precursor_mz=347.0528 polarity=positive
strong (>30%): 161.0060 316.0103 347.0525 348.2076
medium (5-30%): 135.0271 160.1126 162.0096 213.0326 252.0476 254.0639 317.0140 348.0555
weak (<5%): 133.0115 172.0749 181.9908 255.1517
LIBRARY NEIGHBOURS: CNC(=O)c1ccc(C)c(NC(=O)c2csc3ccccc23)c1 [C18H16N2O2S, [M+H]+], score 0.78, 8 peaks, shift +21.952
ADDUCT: [M+H]+
FORMULA: C16H14N2O3S2
RDBE: 11
NAME: N-[4-(methylsulfamoyl)phenyl]-1-benzothiophene-5-carboxamide
SMILES: C(=O)(Nc1ccc(S(=O)(=O)NC)cc1)c1ccc2sccc2c1
INSTRUMENT: Bruker timsTOF Pro 2
COLLISION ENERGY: 20 eV
CCS: 187.5
